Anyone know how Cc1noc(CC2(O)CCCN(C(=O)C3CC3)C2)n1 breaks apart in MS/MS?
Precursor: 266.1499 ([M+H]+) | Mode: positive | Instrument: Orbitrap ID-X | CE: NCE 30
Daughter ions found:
strong (>30%): 180.1129
medium (5-30%): 69.0332 96.0805 198.1235 248.1395
weak (<5%): 111.0914 122.0598
